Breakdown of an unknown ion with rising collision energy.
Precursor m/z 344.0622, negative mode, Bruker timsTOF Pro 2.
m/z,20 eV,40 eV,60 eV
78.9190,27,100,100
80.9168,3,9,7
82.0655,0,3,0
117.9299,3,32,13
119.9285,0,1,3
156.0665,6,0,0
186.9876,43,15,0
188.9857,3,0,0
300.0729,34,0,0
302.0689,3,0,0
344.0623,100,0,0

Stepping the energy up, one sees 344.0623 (C13H19BrN3O3-) lose its lead to 78.9190 (Br-).
ADDUCT: [M-H]-
FRAGMENTS: 300.0729 C12H19BrN3O-, 186.9876 C6H8BrN2-, 78.9190 Br-
FORMULA: C13H20BrN3O3
SMILES: C(=O)(O)C(NC(=O)c1[nH]nc(C(C)C)c1Br)C(C)CC
